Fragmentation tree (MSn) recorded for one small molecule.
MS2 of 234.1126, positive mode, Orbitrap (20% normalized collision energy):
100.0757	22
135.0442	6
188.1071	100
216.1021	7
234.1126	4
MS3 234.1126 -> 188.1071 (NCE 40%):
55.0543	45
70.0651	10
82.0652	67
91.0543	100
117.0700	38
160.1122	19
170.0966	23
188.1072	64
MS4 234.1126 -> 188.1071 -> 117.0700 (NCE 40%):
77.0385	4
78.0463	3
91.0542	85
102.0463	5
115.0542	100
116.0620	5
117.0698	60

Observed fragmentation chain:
C13H16NO3+ -(CH2O2)-> C12H14NO+ -(C3H5NO)-> C9H9+
- Ion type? [M+H]+
- what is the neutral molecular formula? C13H15NO3
- Structure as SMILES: O=C(O)C(c1ccccc1)N1CCCCC1=O
- Name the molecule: 2-(2-oxopiperidin-1-yl)-2-phenylacetic acid
